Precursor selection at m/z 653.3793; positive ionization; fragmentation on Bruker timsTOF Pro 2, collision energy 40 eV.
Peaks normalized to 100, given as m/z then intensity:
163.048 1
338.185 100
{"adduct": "[2M+Na]+", "neutral_mass": "315.1947", "formula": "C18H25N3O2", "smiles": "O=C(NCC1(Cc2ccccc2)CCC1)NC1CCCNC1=O", "name": "3-[(1-benzylcyclobutyl)methyl]-1-(2-oxopiperidin-3-yl)urea"}
